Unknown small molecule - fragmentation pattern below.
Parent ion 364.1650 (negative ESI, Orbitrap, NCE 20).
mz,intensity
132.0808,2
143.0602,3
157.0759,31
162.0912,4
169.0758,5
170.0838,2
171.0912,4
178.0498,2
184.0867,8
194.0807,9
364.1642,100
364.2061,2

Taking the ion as [M-H]-, the neutral mass is 364.1650 + 1.0073 = 365.1723 Da.
My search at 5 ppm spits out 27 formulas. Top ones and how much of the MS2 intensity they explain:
C15H24N7O2P -1.7 ppm, 97%
C16H24ClN7O -2.2 ppm, 97%
C19H25F2N3S -4.0 ppm, 95%
C21H23N3O3 -4.6 ppm, 100%
C21H23N3O3 explains the most fragment signal, so it is taken as the formula (-4.6 ppm, 12 rings plus double bonds).
Working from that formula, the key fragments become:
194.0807 C10H12NO3-, loss of C11H10N2
184.0867 C11H10N3-, loss of C10H12O3
171.0912 C11H11N2-, loss of C10H11NO3
169.0758 C11H9N2-, loss of C10H13NO3
157.0759 C10H9N2-, loss of C11H13NO3
Cleavage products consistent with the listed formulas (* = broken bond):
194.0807 *NCc1ccc(OC)c(C(=O)OC)c1
184.0867 *NC(C)c1ncc(-c2ccccc2)[nH]1
171.0912 *C(C)c1ncc(-c2ccccc2)[nH]1
169.0758 *C(C)c1ncc(-c2ccccc2)[nH]1
Spectrum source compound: COC(=O)c1cc(CNC(C)c2ncc(-c3ccccc3)[nH]2)ccc1OC, C21H23N3O3.
